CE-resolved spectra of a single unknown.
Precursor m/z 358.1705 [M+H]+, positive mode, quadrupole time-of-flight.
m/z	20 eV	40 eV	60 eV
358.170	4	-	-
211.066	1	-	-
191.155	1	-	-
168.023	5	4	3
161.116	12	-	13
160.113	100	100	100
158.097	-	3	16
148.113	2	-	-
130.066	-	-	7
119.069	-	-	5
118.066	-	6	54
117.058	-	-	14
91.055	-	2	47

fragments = 160.113 C11H14N+; 158.097 C11H12N+; 118.066 C8H8N+; 117.058 C8H7N+; 91.055 C7H7+
formula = C18H23N5OS
smiles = CN(Cc1ccccc1N1CCCC1)C(=O)Nc1nnc(C2CC2)s1
name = 3-(5-cyclopropyl-1,3,4-thiadiazol-2-yl)-1-methyl-1-{[2-(pyrrolidin-1-yl)phenyl]methyl}urea
